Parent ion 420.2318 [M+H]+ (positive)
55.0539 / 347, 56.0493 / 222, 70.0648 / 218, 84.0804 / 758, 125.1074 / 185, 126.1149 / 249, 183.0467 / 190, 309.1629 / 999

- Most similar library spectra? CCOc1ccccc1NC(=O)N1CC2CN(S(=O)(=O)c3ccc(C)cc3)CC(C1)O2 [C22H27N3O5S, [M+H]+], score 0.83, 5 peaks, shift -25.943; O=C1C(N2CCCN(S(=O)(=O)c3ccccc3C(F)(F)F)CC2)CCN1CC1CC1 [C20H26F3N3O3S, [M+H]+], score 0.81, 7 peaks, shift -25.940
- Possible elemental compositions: C13H35FN7O3PS (+0.4 ppm), C22H33N3O3S (+0.6 ppm), C15H33N9OS2 (-1.0 ppm), C19H34FN3O4S (-2.1 ppm), C13H34ClN7O6 (-3.3 ppm); 45 CHNOPSFCl formulas within 5 ppm
- what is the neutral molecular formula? C22H33N3O3S
- Give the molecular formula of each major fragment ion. 309.1629 C16H25N2O2S+, 183.0467 C9H11O2S+, 126.1149 C7H14N2+, 125.1074 C7H13N2+, 84.0804 C5H10N+, 70.0648 C4H8N+, 56.0493 C3H6N+, 55.0539 C4H7+
- List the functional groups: lactam; tertiary amine; sulfonamide; benzene ring
- Best-matching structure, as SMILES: C1CN(C2CCN(CC3CC3)C2=O)CCCN1S(=O)(=O)c1ccc(CCC)cc1
- What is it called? 1-(CYCLOPROPYLMETHYL)-3-[4-(4-PROPYLBENZENESULFONYL)-1,4-DIAZEPAN-1-YL]PYRROLIDIN-2-ONE
- Instrument: Orbitrap ID-X
- CE: NCE 60%
